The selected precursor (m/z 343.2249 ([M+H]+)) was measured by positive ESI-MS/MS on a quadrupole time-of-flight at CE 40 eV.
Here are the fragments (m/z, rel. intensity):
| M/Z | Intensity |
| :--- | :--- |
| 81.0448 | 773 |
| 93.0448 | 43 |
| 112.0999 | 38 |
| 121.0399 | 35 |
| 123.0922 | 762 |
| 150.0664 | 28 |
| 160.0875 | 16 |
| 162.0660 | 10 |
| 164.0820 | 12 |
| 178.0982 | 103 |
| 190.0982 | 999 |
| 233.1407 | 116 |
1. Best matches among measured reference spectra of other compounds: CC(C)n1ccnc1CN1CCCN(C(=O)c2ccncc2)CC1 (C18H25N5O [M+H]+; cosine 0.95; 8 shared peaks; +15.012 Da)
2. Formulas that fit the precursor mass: C17H30F4O2 (-1.7 ppm), C18H26N6O (+2.4 ppm), C17H31ClN4O (-3.0 ppm), C18H34N2S2 (+3.7 ppm), C20H35ClS (+8.3 ppm); 25 CHNOPSFCl formulas within 10 ppm
3. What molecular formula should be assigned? C18H26N6O
4. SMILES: Cc1cnc(C(=O)N2CCCN(Cc3nccn3C(C)C)CC2)cn1
